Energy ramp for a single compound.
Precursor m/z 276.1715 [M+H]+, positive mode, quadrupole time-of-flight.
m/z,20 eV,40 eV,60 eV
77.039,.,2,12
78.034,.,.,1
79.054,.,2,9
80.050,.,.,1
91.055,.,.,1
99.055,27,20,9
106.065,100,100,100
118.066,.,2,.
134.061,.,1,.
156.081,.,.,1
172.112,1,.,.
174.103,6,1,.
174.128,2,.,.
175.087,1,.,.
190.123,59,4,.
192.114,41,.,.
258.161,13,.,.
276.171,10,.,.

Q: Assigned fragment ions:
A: 258.161 C15H20N3O+, 192.114 C10H14N3O+, 190.123 C12H16NO+, 106.065 C7H8N+, 99.055 C4H7N2O+, 77.039 C6H5+
Q: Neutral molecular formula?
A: C15H21N3O2
Q: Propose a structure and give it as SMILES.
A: CCC(C)C(=O)Nc1ccccc1CN1CCNC1=O
